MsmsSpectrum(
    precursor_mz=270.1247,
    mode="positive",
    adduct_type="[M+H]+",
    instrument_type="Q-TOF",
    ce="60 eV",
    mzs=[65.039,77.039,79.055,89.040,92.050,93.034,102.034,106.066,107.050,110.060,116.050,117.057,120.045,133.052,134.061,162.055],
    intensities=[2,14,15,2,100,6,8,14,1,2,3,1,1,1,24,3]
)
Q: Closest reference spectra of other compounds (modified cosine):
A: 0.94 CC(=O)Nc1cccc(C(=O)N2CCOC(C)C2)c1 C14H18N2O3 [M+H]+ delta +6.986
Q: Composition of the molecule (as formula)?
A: C15H15N3O2
Q: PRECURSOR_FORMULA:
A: C15H16N3O2+
Q: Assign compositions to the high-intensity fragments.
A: 134.061 C8H8NO+, 92.050 C6H6N+, 79.055 C6H7+
Q: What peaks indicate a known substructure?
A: 77.039 = phenyl
Q: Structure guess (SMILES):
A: N(C(=O)c1cccc(NC(C)=O)c1)c1cccc(C)n1
Q: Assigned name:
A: 3-acetamido-N-(6-methylpyridin-2-yl)benzamide
